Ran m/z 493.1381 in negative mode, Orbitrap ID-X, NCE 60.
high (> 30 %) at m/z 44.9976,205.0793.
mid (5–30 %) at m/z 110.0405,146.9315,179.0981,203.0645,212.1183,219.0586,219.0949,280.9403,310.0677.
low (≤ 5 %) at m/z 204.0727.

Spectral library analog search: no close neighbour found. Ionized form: [M+HCOO]-. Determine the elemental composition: C21H25FN4O2S2. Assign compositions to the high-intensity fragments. 204.0727 C11H12N2S-, 110.0405 C6H5FN-. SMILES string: Cc1[nH]nc(-c2c(C)sc(C)c2S(=O)(=O)N2CCN(c3ccccc3F)CC2)c1C. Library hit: 1-{[4-(3,4-DIMETHYL-1H-PYRAZOL-5-YL)-2,5-DIMETHYLTHIOPHEN-3-YL]SULFONYL}-4-(2-FLUOROPHENYL)PIPERAZINE.
